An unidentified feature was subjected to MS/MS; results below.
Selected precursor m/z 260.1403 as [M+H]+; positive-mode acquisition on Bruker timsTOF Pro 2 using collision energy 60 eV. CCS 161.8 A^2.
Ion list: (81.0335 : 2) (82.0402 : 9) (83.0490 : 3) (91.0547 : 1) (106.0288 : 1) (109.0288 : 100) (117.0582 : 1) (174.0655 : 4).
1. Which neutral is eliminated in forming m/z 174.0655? C5H10O
2. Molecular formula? C14H17N3O2
3. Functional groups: amide, furan, pyrazole
4. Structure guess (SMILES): Cc1occc1C(=O)Nc1ccnn1C1CCCC1
